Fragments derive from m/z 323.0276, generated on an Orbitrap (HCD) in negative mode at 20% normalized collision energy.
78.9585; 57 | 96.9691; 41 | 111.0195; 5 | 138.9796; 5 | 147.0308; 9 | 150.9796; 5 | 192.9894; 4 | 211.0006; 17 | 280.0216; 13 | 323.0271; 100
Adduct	[M-H]-
Formula	C9H13N2O9P
Diagnostic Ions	96.9691 = dihydrogen phosphate, 78.9585 = metaphosphate
Rdbe	5
Class	Pyrimidine ribonucleotides
Np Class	Carbohydrates > Nucleosides > Pyrimidine nucleos(t)ides
Smiles	O=c1ccn(C2OC(COP(=O)(O)O)C(O)C2O)c(=O)[nH]1
Name	Uridine 5'-monophosphate
Reported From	Homo sapiens, Caenorhabditis elegans, Escherichia coli
